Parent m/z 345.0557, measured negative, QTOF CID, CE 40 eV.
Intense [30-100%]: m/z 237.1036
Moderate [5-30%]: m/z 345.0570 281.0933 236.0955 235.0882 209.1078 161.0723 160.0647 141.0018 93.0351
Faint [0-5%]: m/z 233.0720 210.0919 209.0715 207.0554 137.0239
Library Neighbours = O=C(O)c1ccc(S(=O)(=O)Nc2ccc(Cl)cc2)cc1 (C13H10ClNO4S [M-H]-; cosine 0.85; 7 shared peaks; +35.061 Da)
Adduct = [M-H]-
Formula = C16H14N2O5S
Fragments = 161.0723 C9H9N2O-, 160.0647 C9H8N2O-, 141.0018 C6H5O2S-, 93.0351 C6H5O-
Smiles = O=C1CCc2cc(NS(=O)(=O)c3ccc(C(=O)O)cc3)ccc2N1
